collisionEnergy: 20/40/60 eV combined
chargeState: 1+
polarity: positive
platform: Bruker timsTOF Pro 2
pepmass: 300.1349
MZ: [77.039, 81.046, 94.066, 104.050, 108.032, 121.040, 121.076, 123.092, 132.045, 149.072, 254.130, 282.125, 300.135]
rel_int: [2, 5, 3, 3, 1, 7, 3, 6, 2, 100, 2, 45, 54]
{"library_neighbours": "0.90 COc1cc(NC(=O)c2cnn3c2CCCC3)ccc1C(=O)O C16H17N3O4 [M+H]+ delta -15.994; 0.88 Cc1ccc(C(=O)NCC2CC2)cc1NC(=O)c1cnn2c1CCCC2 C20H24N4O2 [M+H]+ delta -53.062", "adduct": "[M+H]+", "candidate_formulas": "C9H23ClN5O2P (-0.6 ppm), C16H17N3O3 (+2.1 ppm), C10H18N7O2P (+5.6 ppm); 31 CHNOPSFCl formulas within 10 ppm", "formula": "C16H17N3O3", "fragments": "282.125 C16H16N3O2+, 149.072 C8H9N2O+, 123.092 C7H11N2+, 121.076 C7H9N2+, 121.040 C6H5N2O+, 94.066 C6H8N+, 81.046 C4H5N2+", "smiles": "Cc1ccc(NC(=O)c2cnn3c2CCCC3)cc1C(=O)O"}
